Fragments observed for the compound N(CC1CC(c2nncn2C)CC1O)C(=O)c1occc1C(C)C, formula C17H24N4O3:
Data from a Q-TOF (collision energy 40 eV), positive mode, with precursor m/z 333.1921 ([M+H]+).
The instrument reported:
high (30-100%): 137.060,162.103. mid (5-30%): 84.057,91.055,109.029,109.066,147.080,205.109.
CCS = 180.3
